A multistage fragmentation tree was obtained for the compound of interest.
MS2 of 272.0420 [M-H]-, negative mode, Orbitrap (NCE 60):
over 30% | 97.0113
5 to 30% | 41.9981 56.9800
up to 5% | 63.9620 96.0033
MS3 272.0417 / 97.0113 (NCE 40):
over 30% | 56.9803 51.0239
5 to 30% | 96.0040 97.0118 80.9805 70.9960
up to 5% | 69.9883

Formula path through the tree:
C11H14NO3S2-, minus C6H9NO3S gives C5H5S-
1. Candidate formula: C11H15NO3S2
2. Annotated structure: CCC1(S(=O)(=O)NC(=O)c2ccc(C)s2)CC1
